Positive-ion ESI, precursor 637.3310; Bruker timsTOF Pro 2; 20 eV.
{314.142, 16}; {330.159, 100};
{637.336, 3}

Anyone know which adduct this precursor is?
[2M+Na]+
Neutral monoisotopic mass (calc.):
307.1696
What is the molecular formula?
C16H22FN3O2
Peak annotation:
330.159 C16H22FN3NaO2+
